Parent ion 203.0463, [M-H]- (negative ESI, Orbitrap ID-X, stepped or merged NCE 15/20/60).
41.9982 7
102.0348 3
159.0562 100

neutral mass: 204.0535
candidate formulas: C10H8N2O3 (+0.4 ppm), C8H10F2N2S (+1.5 ppm), C5H11F3N2OS (-4.1 ppm), C6H12F3O2P (+4.3 ppm), C5H9ClN6O (+4.6 ppm); 6 CHNOPSFCl formulas within 5 ppm
formula: C10H8N2O3
neutral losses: CO2 (carbon dioxide) to 159.0562
smiles: C(C(=O)O)c1n[nH]c(=O)c2ccccc12
